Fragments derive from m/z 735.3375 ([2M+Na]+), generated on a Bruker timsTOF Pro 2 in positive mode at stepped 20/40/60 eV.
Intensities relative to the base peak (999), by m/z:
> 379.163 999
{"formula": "C20H24N2O4", "precursor_ion": "C40H48N4NaO8+"}
